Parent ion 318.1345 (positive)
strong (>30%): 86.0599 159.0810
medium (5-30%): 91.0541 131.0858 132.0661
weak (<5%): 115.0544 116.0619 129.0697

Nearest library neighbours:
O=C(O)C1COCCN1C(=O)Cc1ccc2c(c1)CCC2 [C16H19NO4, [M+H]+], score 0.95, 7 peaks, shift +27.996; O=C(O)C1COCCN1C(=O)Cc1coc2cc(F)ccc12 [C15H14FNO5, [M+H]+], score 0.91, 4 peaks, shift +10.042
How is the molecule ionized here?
[M+H]+
Enter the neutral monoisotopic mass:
317.1263
Proposed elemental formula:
C17H19NO5
Give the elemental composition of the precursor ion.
C17H20NO5+
Note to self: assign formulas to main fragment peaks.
159.0810 C11H11O+; 132.0661 C5H10NO3+; 131.0858 C10H11+; 116.0619 C9H8+; 86.0599 C4H8NO+
Functional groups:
carboxylic acid, amide, benzene ring, morpholine, furan
Assigned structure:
Cc1ccc2c(CC(=O)N3CCOCC3C(=O)O)coc2c1C
Instrument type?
Bruker timsTOF Pro 2
Which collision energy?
40 eV
Collision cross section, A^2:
175.4
